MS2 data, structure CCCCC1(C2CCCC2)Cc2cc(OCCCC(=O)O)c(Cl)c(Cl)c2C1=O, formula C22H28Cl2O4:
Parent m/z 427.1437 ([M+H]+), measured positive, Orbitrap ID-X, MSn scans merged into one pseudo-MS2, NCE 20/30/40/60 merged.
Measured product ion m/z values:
  55.0542, 46
  69.0697, 38
  85.0647, 44
  87.0439, 33
  131.0492, 63
  166.0182, 38
  200.9871, 45
  212.9873, 45
  218.0497, 26
  253.0184, 27
  273.0451, 100
  341.1073, 81
